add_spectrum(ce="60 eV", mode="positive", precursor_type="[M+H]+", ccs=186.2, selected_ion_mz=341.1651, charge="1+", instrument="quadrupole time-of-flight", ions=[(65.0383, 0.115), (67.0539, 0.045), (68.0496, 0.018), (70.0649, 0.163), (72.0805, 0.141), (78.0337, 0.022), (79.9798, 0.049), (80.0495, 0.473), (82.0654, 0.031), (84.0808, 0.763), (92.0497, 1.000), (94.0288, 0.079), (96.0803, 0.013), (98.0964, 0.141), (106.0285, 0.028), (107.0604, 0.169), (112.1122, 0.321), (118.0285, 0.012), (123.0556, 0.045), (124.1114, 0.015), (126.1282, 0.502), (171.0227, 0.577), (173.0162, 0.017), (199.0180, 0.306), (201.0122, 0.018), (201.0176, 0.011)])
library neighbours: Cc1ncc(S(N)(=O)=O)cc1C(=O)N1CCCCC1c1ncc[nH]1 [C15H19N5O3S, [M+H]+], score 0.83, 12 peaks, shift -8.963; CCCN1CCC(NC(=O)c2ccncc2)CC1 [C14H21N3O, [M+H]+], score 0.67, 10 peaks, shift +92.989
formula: C15H24N4O3S
fragments: 126.1282 C8H16N+; 112.1122 C7H14N+; 92.0497 C6H6N+; 84.0808 C5H10N+; 80.0495 C5H6N+
groups: amide, tertiary amine, sulfonamide, pyridine, pyrrolidine
smiles: CCCN1CCCC1CNC(=O)c1cc(S(N)(=O)=O)cnc1C
